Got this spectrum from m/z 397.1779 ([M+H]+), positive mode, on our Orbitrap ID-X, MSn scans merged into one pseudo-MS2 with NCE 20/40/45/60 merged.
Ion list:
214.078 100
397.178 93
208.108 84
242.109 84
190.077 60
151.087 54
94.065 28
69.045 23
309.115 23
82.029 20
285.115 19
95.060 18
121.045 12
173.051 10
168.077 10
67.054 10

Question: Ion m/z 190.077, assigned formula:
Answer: C10H9FN3+
Question: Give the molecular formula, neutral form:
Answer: C20H21FN6O2
Question: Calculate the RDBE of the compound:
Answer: 13
Question: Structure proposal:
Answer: C1CN(c2cc(=O)n(C)c(=O)n2C)CC1Nc1nccc(-c2ccccc2F)n1
